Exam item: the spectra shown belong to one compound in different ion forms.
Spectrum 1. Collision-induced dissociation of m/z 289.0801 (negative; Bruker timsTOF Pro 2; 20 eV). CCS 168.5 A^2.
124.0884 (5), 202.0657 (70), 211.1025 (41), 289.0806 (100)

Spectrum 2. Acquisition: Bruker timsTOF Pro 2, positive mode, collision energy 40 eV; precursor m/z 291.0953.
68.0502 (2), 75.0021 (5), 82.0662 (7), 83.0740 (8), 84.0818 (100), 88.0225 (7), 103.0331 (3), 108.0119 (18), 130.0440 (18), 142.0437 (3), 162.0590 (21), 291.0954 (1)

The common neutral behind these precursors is 290.0874 from 289.0801 as [M-H]-, 290.0880 from 291.0953 as [M+H]+.
Question: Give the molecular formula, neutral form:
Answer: C10H18N4O2S2
Question: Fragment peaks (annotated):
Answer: from the [M+H]+ precursor, 162.0590 C6H12NO2S+, 130.0440 C4H8N3S+, 108.0119 C2H6NO2S+, 84.0818 C5H10N+, 83.0740 C5H9N+
Question: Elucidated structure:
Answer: CCc1nsc(NC2CCN(S(C)(=O)=O)CC2)n1
